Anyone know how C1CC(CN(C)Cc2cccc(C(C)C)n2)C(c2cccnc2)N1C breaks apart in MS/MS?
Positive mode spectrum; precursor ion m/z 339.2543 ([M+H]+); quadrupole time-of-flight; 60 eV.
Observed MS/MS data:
Intense (above 30% of base peak): m/z 79.054, 91.055, 93.070, 117.057, 119.073, 130.066, 134.097
Moderate (5-30%): m/z 107.086
Ion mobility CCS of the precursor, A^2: 182.2
